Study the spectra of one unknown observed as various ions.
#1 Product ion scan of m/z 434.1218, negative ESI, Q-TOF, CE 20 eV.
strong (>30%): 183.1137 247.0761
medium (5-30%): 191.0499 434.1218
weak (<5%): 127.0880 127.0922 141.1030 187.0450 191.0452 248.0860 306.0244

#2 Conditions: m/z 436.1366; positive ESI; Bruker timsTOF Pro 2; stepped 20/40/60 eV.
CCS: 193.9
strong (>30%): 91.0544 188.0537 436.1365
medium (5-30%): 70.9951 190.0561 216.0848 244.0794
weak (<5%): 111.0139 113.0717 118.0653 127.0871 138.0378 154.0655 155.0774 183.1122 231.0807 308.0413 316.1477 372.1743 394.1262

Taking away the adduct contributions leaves 435.1291 from 434.1218 as [M-H]-; 435.1293 from 436.1366 as [M+H]+.
1. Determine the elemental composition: C20H25N3O4S2
2. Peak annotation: from the [M+H]+ precursor, 308.0413 C14H14NO3S2+; 188.0537 C11H10NS+; 91.0544 C7H7+
3. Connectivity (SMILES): CC(=O)N1CCN(C(=O)C(C)S(=O)(=O)Cc2csc(Cc3ccccc3)n2)CC1
